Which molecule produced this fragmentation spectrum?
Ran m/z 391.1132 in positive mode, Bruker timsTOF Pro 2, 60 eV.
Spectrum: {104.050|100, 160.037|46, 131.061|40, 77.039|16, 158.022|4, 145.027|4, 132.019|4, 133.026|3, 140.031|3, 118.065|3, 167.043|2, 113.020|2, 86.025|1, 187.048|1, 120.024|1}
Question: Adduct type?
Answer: [M+H]+
Question: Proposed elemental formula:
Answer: C17H13F3N6O2
Question: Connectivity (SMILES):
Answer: O=C(Cn1nnc(-c2ccccc2)n1)NCC(=O)Nc1ccc(F)c(F)c1F
Question: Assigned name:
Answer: 2-(5-phenyl-2H-1,2,3,4-tetrazol-2-yl)-N-{[(2,3,4-trifluorophenyl)carbamoyl]methyl}acetamide
